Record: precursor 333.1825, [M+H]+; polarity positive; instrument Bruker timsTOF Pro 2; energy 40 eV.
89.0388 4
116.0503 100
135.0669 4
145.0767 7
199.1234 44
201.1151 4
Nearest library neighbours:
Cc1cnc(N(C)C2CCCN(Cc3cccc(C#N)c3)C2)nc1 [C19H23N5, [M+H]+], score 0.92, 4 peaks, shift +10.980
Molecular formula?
C19H20N6
Report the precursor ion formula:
C19H21N6+
Annotation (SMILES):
N#Cc1cccc(CN2CCC(Nc3ncnn4cccc34)CC2)c1
